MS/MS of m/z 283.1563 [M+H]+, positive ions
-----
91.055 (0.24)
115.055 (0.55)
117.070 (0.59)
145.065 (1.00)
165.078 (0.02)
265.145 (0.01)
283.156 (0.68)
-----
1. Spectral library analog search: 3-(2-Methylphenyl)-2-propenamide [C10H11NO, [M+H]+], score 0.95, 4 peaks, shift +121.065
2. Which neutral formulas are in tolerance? C16H18N4O (+3.4 ppm), C16H26S2 (+5.1 ppm), C11H18F4N4 (+8.0 ppm); 20 CHNOPSFCl formulas within 10 ppm
3. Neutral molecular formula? C16H18N4O
4. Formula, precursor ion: C16H19N4O+
5. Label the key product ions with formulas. 145.065 C10H9O+, 117.070 C9H9+, 115.055 C9H7+
6. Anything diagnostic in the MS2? 91.055 = benzyl/tropylium
7. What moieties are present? amide, benzene ring
8. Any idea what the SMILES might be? Cn1c(NC(=O)c2cccc3c2CCC3)nnc1C1CC1
9. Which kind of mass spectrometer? Bruker timsTOF Pro 2
10. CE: 20/40/60 eV combined
